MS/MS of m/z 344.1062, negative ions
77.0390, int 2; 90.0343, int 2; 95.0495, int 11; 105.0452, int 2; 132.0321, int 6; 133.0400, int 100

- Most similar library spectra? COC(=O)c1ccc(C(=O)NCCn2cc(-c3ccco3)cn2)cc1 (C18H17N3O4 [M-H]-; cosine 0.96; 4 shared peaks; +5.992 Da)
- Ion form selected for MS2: [M-H]-
- Formulas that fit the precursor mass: C10H13F6N7 (-0.5 ppm), C10H22ClFN5O3P (+0.6 ppm), C11H20N7O2PS (-0.6 ppm), C19H20ClNO3 (+0.9 ppm), C17H19N3O3S (-3.6 ppm); 36 CHNOPSFCl formulas within 5 ppm
- What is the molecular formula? C17H19N3O3S
- Peak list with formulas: 133.0400 C7H5N2O-; 132.0321 C7H4N2O-
- Index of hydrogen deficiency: 10
- Can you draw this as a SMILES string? O=S(=O)(NCCn1cc(-c2ccco2)cn1)c1ccc(C)c(C)c1
- Instrument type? Orbitrap ID-X
- Which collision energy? NCE 60
